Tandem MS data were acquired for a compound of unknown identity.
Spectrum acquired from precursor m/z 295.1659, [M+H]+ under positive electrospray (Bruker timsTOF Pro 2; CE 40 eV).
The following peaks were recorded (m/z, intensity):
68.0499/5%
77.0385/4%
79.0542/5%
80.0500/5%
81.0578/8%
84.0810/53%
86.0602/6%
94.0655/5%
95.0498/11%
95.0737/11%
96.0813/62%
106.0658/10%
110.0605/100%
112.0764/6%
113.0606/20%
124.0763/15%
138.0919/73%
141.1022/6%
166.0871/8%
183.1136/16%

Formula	C15H22N2O4
Smiles	c1(CC(C)C(=O)NC(C)(C(=O)O)C2CC2)c(C)noc1C
